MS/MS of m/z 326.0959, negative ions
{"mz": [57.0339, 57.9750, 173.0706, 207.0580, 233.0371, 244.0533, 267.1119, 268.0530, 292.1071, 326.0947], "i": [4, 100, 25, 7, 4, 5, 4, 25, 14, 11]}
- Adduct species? [M-H]-
- Formula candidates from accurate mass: C9H21N5O4S2 (-1.0 ppm), C14H21ClF3NS (-1.1 ppm), C17H17N3O2S (-3.0 ppm), C11H16F3N3O5 (-3.1 ppm), C14H19Cl2N5 (+4.4 ppm); 31 CHNOPSFCl formulas within 5 ppm
- Chemical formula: C17H17N3O2S
- What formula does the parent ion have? C17H16N3O2S-
- Translate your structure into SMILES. CC1=C(C(=O)Nc2ccccc2)C(c2ccc(C)o2)NC(=S)N1
- Instrument: Orbitrap ID-X
- Energy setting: 15% (normalized)
